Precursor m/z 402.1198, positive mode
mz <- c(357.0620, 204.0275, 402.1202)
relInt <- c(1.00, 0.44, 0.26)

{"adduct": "[M+H]+", "candidate_formulas": "C18H19ClF3N3O2 (+1.8 ppm), C12H24ClN5O6S (-2.6 ppm), C18H25Cl2N3OS (+7.4 ppm), C8H23Cl2F2N9OS (+8.4 ppm), C14H22ClF2N3O6 (-10.0 ppm); 161 CHNOPSFCl formulas within 10 ppm", "formula": "C18H19ClF3N3O2", "smiles": "CN(C)C(CNC(=O)c1ccc(OCC(F)(F)F)nc1)c1ccccc1Cl", "instrument": "Bruker timsTOF Pro 2", "collision_energy": "20 eV", "ccs": "196.0"}
